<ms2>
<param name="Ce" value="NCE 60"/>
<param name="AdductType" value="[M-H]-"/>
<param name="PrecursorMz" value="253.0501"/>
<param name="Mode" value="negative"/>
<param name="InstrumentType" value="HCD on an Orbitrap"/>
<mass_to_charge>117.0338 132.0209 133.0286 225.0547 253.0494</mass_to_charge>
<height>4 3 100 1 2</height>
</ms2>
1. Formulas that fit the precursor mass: C7H14N2O6S (+0.5 ppm), C15H10O4 (-2.1 ppm), C10H10F4O3 (+3.0 ppm), C10H19ClOS2 (+3.1 ppm), C6H9F3N6S (+4.8 ppm); 16 CHNOPSFCl formulas within 5 ppm
2. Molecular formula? C15H10O4
3. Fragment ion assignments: 117.0338 C8H5O-
4. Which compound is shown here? 3',4'-Dihydroxyflavone
5. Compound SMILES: c1(O)cc(-c2cc(=O)c3ccccc3o2)ccc1O
